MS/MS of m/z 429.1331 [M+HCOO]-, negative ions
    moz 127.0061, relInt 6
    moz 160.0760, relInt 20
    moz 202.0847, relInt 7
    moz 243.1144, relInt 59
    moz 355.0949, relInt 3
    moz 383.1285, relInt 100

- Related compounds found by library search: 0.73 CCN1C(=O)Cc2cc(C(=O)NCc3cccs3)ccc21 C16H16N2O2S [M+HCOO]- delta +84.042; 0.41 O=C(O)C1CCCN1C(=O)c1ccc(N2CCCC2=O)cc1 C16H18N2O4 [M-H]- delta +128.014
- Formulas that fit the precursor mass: C20H21ClN4O2 (-1.1 ppm), C22H21FO5 (-6.3 ppm), C15H26ClF5OS (+9.4 ppm); 132 CHNOPSFCl formulas within 10 ppm
- What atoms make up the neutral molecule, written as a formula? C20H21ClN4O2
- Write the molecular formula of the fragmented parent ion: C21H22ClN4O4-
- Determine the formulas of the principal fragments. 383.1285 C20H20ClN4O2-, 243.1144 C14H15N2O2-, 160.0760 C10H10NO-, 127.0061 C5H4ClN2-
- Tentative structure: C1(NC(=O)c2cccc(N3CCCC3=O)c2)CCN(c2ncccc2Cl)C1
- Which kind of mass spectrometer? Bruker timsTOF Pro 2
- Which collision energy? 40 eV
- CCS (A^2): 206.9
